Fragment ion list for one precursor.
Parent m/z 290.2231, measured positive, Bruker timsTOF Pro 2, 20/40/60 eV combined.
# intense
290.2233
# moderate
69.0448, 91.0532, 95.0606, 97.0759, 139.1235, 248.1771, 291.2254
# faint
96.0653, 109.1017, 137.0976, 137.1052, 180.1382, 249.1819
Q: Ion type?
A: [M+H]+
Q: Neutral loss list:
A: C3H6 (propene) to 248.1771
Q: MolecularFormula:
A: C17H27N3O
Q: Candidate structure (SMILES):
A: C12(CCC1)C(NC(C)c1cnn(C(C)C)c1)C1CCOC12
